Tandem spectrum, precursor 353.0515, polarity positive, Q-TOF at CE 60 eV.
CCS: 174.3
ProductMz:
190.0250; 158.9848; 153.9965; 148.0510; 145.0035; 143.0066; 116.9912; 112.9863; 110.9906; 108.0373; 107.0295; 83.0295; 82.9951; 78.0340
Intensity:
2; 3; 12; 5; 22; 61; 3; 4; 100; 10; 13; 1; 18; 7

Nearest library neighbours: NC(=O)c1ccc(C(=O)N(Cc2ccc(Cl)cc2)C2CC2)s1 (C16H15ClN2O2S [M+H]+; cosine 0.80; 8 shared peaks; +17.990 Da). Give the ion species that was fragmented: [M+H]+. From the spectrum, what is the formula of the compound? C16H14ClFN2O2S. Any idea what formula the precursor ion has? C16H15ClFN2O2S+. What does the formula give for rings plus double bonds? 10. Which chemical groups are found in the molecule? amide; benzene ring; thiophene; aryl fluoride; aryl chloride. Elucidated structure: NC(=O)c1ccc(C(=O)N(Cc2c(F)cccc2Cl)C2CC2)s1.
